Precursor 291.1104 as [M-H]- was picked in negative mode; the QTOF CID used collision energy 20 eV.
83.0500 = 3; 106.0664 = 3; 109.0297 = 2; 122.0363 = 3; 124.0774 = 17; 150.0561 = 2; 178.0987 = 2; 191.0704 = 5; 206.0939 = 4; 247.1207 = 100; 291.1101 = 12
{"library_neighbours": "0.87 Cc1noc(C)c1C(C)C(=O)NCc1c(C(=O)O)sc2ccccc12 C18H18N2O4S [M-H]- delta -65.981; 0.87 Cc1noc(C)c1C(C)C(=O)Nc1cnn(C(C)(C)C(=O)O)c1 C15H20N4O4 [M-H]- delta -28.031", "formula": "C13H16N4O4", "smiles": "Cc1noc(C)c1C(C)C(=O)Nc1cnn(CC(=O)O)c1"}
